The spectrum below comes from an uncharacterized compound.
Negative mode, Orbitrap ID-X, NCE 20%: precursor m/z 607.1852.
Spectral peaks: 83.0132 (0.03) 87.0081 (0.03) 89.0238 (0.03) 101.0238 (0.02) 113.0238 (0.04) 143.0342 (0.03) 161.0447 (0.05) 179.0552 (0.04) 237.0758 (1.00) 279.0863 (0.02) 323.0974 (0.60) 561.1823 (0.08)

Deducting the [M+HCOO]- adduct from the precursor gives 607.1852 - 44.9982 = 562.1870 Da.
321 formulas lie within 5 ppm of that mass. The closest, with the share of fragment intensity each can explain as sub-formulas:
C26H36F2O7S2 -0.1 ppm, 96%
C20H30N6O13 -0.2 ppm, 96%
C28H34O10S -0.5 ppm, 96%
C24H34O15 -4.9 ppm, 100%
Most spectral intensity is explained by C24H34O15; it sits at -4.9 ppm with RDBE 8.
What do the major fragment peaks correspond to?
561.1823 C24H33O15-, loss of formic acid from the adduct (CH2O2)
323.0974 C12H19O10-, loss of C13H16O7
237.0758 C12H13O5-, loss of C13H22O12
179.0552 C6H11O6-, loss of C19H24O11
161.0447 C6H9O5-, loss of C19H26O12
143.0342 C6H7O4-, loss of C19H28O13
113.0238 C5H5O3-, loss of C20H30O14; hexuronic-acid or hexose ring fragment
Portions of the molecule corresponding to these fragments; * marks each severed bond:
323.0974 *C1C(O)C(CO)OC1(CO)OC1OC(CO)C(O)C(O)C1O
237.0758 *OC(=O)C=Cc1cc(OC)c(OC)c(OC)c1
179.0552 *OC1OC(CO)C(O)C(O)C1O
161.0447 *C1OC(CO)C(O)C(O)C1O
What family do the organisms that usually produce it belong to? Polygalaceae
Identification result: Glomeratose A (C24H34O15) with SMILES C(O)C1OC(CO)(OC2OC(CO)C(O)C(O)C2O)C(OC(=O)C=Cc2cc(OC)c(OC)c(OC)c2)C1O.
